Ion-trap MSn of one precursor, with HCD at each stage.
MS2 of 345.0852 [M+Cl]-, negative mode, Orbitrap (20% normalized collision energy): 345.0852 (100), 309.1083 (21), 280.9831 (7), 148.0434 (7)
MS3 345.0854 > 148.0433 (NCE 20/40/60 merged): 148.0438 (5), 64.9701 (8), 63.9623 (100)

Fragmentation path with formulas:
C12H20ClF2N2O3S- -(C7H10ClF2NO)-> C5H10NO2S-
FORMULA	C12H20F2N2O3S
SMILES	O=C(NC1CCC(F)(F)CC1)N1CCCS(=O)(=O)CC1
